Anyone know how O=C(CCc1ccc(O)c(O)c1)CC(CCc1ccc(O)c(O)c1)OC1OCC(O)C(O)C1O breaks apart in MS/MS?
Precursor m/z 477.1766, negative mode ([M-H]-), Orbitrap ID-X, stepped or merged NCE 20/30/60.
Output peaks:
59.0135	6	C2H3O2-
71.0136	2	C3H3O2-
83.0499	72	C5H7O-
109.0292	9	C6H5O2-
121.0293	63	C7H5O2-
147.0450	6	C9H7O2-
179.0712	4	C10H11O3-
205.0864	27	C12H13O3-
327.1218	100	C19H19O5-
477.1748	10	C24H29O10-
